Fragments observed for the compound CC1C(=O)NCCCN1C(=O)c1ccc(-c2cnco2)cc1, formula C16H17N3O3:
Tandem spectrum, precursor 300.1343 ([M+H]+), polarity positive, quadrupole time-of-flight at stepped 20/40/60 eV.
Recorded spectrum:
LOW (0-5%): 117.0338 [C8H5O+] | MID (5-30%): 116.0498 [C8H6N+], 144.0446 [C9H6NO+], 229.0976 [C13H13N2O2+], 272.1397 [C15H18N3O2+], 300.1344 [C16H18N3O3+] | HIGH (30-100%): 89.0388 [C7H5+], 172.0397 [C10H6NO2+]
CCS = 170.8
